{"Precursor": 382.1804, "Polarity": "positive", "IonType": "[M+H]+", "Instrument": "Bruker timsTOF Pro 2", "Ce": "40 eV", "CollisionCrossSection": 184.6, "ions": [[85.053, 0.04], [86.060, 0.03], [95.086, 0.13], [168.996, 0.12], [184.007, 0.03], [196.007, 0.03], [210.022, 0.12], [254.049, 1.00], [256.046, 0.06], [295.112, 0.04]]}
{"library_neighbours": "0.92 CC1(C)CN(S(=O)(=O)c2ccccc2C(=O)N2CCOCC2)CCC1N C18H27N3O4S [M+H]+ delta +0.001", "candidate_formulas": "C19H23N7S (-1.2 ppm), C20H29Cl2N3 (-1.9 ppm), C18H27N3O4S (+2.4 ppm), C24H22F3N (+7.1 ppm), C10H26ClF2N7O4 (+7.4 ppm); 71 CHNOPSFCl formulas within 10 ppm", "formula": "C18H27N3O4S", "smiles": "NCCC1CCCCN1S(=O)(=O)c1ccccc1C(=O)N1CCOCC1", "name": "2-{1-[2-(morpholine-4-carbonyl)benzenesulfonyl]piperidin-2-yl}ethan-1-amine"}
